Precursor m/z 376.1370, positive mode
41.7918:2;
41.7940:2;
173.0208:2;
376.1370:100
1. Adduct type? [M+H]+
2. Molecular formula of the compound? C18H16F3N5O
3. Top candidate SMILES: O=C(c1ccc(C(F)(F)F)cc1)N1CCN(c2nnc3ccccn23)CC1
4. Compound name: 1-{[1,2,4]TRIAZOLO[4,3-A]PYRIDIN-3-YL}-4-[4-(TRIFLUOROMETHYL)BENZOYL]PIPERAZINE
5. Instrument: Orbitrap ID-X
6. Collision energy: 20% (normalized)
